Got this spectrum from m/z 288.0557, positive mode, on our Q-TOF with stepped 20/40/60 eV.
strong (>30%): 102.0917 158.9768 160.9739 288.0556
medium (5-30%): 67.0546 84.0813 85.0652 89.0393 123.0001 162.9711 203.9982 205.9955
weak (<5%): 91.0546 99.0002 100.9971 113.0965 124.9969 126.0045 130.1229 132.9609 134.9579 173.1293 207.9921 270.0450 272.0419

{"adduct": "[M+H]+", "neutral_mass": "287.0480", "formula": "C13H15Cl2NO2", "rdbe": "6", "smiles": "c1(Cl)cccc(Cl)c1CC(=O)NCC1CCCO1"}
